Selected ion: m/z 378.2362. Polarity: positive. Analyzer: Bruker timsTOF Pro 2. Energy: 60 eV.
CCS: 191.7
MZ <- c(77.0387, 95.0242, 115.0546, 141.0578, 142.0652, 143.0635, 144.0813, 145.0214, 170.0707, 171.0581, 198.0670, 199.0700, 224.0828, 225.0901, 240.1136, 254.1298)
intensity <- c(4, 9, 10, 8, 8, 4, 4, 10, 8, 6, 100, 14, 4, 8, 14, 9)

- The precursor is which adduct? [M+H]+
- Candidate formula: C21H29F2N3O
- Annotation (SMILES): CC(C)Cn1cc(C(F)F)c(C(=O)Nc2c(C(C)C)cccc2C(C)C)n1
- What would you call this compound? N-[2,6-bis(propan-2-yl)phenyl]-4-(difluoromethyl)-1-(2-methylpropyl)-1H-pyrazole-3-carboxamide
